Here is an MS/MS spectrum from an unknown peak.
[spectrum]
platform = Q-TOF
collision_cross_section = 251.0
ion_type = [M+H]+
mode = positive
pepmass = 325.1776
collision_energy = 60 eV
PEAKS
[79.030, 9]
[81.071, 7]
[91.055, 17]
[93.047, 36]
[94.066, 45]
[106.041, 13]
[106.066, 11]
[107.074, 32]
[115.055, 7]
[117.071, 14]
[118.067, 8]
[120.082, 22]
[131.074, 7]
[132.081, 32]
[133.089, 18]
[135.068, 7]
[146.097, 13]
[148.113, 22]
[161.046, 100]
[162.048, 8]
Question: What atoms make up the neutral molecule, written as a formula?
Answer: C17H20N6O
Question: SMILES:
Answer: Cc1ccnc2nc(C(=O)N3CCCCC3c3cccn3C)nn12
Question: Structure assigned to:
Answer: 2-(1-methyl-1H-pyrrol-2-yl)-1-{7-methyl-[1,2,4]triazolo[1,5-a]pyrimidine-2-carbonyl}piperidine
